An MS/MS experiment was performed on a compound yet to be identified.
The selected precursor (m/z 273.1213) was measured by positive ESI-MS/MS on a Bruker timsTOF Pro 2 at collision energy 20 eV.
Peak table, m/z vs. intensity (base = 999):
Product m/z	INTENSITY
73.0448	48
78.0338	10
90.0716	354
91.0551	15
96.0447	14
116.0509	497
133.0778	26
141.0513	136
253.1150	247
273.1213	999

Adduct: [M+H]+
Formula: C13H15F3N2O
Name: N-(2,2-difluoro-1-phenylethyl)-3-(fluoromethyl)azetidine-1-carboxamide
Smiles: O=C(NC(c1ccccc1)C(F)F)N1CC(CF)C1
